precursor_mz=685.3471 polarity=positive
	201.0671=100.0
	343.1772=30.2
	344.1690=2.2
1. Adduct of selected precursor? [2M+H]+
2. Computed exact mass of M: 342.1692
3. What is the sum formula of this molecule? C18H22N4O3
4. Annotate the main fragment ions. 343.1772 C18H23N4O3+; 201.0671 C11H9N2O2+
5. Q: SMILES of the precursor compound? CCN1CCCN(C(=O)c2ccc3c(c2)[nH]c(=O)n3C2CC2)CC1=O
6. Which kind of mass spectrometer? Bruker timsTOF Pro 2
7. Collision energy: 40 eV
8. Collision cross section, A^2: 259.2
